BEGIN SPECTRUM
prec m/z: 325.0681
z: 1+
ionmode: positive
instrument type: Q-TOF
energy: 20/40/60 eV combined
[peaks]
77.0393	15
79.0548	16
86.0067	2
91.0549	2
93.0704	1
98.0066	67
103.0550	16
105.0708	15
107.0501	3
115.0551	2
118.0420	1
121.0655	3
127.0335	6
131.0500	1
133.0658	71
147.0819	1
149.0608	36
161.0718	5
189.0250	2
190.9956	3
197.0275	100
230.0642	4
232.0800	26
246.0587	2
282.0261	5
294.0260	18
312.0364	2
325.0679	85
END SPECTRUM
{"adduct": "[M+H]+", "neutral_mass": "324.0602", "precursor_ion": "C14H17N2O3S2+", "fragments": "294.0260 C13H12NO3S2+, 197.0275 C9H9O3S+, 133.0658 C9H9O+, 98.0066 C4H4NS+, 79.0548 C6H7+", "neutral_losses": "CH5N (methylamine) to 294.0260", "diagnostic_ions": "77.0393 = phenyl", "formula": "C14H16N2O3S2", "rdbe": "8", "groups": "sulfonamide; benzene ring; thiazole", "smiles": "CC1Cc2cc(S(=O)(=O)N(C)Cc3nccs3)ccc2O1"}
